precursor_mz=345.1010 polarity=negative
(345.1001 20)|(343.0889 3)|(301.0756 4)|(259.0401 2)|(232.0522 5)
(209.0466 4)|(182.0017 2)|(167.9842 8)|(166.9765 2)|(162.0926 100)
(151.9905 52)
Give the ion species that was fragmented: [M-H]-. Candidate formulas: C18H19ClN2O3 (-0.4 ppm), C9H21ClFN6O3P (-0.7 ppm), C12H20ClN6O2P (+2.6 ppm), C13H28Cl2N2S2 (+3.4 ppm), C16H20F2O4S (+9.4 ppm); 89 CHNOPSFCl formulas within 10 ppm. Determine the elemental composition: C18H19ClN2O3. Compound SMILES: COc1ccc(Cl)c(NC(=O)c2ccc(C(=O)NC(C)C)cc2)c1. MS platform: Bruker timsTOF Pro 2. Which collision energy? 40 eV. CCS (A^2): 191.9.
